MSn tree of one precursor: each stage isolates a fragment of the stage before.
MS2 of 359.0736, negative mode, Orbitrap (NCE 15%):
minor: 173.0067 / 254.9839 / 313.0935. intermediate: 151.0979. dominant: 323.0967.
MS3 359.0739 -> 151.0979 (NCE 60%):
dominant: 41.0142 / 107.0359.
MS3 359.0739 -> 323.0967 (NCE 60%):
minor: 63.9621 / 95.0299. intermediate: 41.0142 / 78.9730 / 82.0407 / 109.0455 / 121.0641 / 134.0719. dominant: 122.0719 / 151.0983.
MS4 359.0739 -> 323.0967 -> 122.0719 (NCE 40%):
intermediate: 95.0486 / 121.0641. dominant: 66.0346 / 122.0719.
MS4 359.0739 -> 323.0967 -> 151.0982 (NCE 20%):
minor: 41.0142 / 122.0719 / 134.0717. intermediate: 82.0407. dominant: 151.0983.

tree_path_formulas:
C14H17ClFN4O2S- -(C7H6ClFO2S)-> C7H11N4-
C14H17ClFN4O2S- -(ClH)-> C14H16FN4O2S- -(C8H8FNO2S)-> C6H8N3-
C14H17ClFN4O2S- -(ClH)-> C14H16FN4O2S- -(C7H5FO2S)-> C7H11N4-
Question: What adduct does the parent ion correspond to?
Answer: [M+Cl]-
Question: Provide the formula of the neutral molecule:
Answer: C14H17FN4O2S
Question: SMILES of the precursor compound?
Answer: Cc1nc(C2CCCN2S(=O)(=O)Cc2cccc(F)c2)n[nH]1
Question: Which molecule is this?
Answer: 3-{1-[(3-FLUOROPHENYL)METHANESULFONYL]PYRROLIDIN-2-YL}-5-METHYL-4H-1,2,4-TRIAZOLE
